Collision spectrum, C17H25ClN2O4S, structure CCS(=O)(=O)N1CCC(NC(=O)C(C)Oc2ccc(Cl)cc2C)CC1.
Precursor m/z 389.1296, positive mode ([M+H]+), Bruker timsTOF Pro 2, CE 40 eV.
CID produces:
169.0419 (100, C9H10ClO+), 84.0814 (55, C5H10N+), 176.0746 (47, C7H14NO2S+), 122.0274 (35, C3H8NO2S+), 82.0656 (29, C5H8N+), 125.0158 (23, C7H6Cl+), 155.1181 (19, C8H15N2O+), 141.0473 (17, C8H10Cl+), 141.0104 (13, C7H6ClO+), 153.1029 (13, C8H13N2O+), 105.0706 (10, C8H9+), 99.0924 (8, C5H11N2+), 134.0725 (8), 83.0730 (7, C5H9N+), 175.0661 (7, C7H13NO2S+), 193.1012 (7)
CCS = 190.0
